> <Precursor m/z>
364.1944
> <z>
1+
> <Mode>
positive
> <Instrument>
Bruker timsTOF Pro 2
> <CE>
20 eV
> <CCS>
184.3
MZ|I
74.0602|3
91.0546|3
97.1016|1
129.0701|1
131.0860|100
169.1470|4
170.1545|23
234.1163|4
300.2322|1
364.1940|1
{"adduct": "[M+H]+", "candidate_formulas": "C20H29NO3S (+0.9 ppm), C17H30FNO4S (-2.3 ppm), C13H29F3N3O3P (-7.5 ppm); 41 CHNOPSFCl formulas within 10 ppm", "formula": "C20H29NO3S", "fragments": "234.1163 C10H20NO3S+; 170.1545 C10H20NO+; 169.1470 C10H19NO+; 131.0860 C10H11+; 74.0602 C3H8NO+", "diagnostic_ions": "91.0546 = benzyl/tropylium", "smiles": "CC1CCCCC1NC(=O)C(C)S(=O)(=O)Cc1ccccc1C1CC1"}
